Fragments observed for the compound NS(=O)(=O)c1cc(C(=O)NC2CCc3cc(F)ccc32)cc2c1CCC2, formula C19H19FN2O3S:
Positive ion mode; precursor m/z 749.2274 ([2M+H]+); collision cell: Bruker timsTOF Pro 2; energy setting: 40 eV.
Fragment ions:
BIG PEAKS (> 30 %) at m/z 135.061,241.065.
MID-SIZE PEAKS (5–30 %) at m/z 375.117.
SMALL PEAKS (≤ 5 %) at m/z 160.076.
